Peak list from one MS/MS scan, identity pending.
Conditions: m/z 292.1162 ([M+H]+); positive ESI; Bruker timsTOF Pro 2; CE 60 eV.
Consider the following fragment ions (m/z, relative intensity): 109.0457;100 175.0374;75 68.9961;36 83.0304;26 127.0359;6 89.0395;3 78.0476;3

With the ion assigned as [M+H]+, the free molecule has mass 292.1162 - 1.0073 = 291.1089.
Of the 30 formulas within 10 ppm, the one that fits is C13H16F3NO3 (+2.4 ppm, RDBE 5).
MS2 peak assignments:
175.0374 C8H6F3O+, loss of C5H11NO2
127.0359 C7H5F2+, loss of C6H12FNO3
Match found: C13H16F3NO3 / c1cc(CN(C)C2COCC2O)ccc1OC(F)(F)F
